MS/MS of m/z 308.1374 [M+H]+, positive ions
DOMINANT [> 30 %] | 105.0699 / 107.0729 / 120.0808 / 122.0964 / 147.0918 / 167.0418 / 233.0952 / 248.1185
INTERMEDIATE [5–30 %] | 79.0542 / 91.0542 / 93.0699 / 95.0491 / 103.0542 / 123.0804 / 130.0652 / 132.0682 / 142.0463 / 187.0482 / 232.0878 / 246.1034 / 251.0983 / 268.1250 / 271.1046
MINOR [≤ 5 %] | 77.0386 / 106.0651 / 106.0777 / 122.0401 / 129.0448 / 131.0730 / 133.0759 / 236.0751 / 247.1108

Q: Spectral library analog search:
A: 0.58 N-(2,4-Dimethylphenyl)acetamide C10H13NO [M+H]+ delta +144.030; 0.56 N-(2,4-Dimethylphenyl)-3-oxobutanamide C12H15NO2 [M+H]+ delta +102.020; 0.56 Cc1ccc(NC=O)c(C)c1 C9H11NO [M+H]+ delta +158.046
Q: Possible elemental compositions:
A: C11H22FN5S2 (+0.2 ppm), C12H22ClN3O4 (+0.8 ppm), C16H16F3N3 (+1.6 ppm), C10H18FN5O5 (+3.0 ppm), C8H20F3N5O2S (+3.7 ppm); 12 CHNOPSFCl formulas within 5 ppm
Q: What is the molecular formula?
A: C16H16F3N3
Q: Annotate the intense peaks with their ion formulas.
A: 248.1185 C16H14N3+; 122.0964 C8H12N+; 107.0729 C7H9N+
Q: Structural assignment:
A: Cc1cc(C)cc(NC(N)=Nc2ccccc2C(F)(F)F)c1
Q: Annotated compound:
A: 1A-116
Q: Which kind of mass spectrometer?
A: Orbitrap ID-X
Q: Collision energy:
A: 60% (normalized)
